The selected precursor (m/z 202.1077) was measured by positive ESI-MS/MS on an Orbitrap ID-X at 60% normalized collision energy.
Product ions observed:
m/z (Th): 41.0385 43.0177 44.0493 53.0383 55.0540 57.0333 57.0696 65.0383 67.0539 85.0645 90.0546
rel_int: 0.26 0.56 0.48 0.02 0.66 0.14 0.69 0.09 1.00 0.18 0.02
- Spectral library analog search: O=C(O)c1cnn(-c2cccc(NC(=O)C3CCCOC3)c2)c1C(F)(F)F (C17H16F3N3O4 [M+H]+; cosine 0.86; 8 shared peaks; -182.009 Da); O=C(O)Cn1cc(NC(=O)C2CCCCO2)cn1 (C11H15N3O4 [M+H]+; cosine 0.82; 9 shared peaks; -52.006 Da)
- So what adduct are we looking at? [M+H]+
- Based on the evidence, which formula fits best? C9H15NO4
- Are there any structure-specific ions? 57.0696 = butyl cation
- Canonical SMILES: C(C)(NC(=O)C1CCOCC1)C(=O)O
